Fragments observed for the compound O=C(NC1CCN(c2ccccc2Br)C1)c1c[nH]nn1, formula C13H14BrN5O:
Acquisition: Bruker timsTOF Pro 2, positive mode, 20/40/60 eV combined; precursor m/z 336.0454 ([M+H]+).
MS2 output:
104.0501; 7
117.0581; 9
130.0663; 11
144.0816; 11
145.0889; 15
154.9498; 26
181.9608; 41
183.9768; 31
221.9920; 10
224.0073; 100
336.0461; 71
